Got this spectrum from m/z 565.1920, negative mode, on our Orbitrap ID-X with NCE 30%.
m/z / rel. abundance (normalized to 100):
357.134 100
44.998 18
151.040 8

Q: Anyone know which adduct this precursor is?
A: [M+HCOO]-
Q: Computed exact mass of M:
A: 520.1945
Q: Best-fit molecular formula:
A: C26H32O11
Q: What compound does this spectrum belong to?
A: Epipinoresinol-4'-O-|A-D-glucoside
Q: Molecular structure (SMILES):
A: COc1cc(C2OCC3C(c4ccc(OC5OC(CO)C(O)C(O)C5O)c(OC)c4)OCC23)ccc1O
Q: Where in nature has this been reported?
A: Cistanche tubulosa, Cistanche phelypaea, among others
